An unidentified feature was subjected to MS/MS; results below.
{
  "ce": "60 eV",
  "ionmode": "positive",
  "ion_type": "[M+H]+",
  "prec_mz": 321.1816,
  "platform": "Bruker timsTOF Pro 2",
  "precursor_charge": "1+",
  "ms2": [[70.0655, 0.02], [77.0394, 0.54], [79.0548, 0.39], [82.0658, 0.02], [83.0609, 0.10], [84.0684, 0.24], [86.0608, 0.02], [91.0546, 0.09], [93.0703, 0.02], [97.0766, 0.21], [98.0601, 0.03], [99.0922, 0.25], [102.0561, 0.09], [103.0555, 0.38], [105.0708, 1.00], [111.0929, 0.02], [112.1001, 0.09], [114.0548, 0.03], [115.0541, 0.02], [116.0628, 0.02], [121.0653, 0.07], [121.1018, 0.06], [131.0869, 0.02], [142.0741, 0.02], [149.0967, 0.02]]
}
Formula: C17H24N2O4
Smiles: Cc1ccc(C)c(OC(C)C(=O)N2CCN(CC(=O)O)CC2)c1
